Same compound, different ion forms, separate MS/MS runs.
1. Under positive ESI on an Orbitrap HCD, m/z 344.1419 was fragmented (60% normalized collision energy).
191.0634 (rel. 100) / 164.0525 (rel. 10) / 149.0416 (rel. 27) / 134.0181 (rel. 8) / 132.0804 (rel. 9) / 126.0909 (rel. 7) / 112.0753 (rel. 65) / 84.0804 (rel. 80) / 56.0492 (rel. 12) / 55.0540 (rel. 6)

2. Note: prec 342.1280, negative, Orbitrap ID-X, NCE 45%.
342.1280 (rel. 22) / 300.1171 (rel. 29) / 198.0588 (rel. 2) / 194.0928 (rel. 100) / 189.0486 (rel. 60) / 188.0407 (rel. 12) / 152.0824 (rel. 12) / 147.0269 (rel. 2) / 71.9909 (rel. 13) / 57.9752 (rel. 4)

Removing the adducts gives 343.1346 from 344.1419 as [M+H]+, 343.1353 from 342.1280 as [M-H]-.
What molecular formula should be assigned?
C18H21N3O2S
Identify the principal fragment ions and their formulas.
from the [M-H]- precursor, 300.1171 C16H18N3OS-, 189.0486 C10H9N2S-, 188.0407 C10H8N2S-
Structure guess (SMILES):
CC(=O)N1CCC(C(=O)Nc2nc(-c3ccccc3C)cs2)CC1
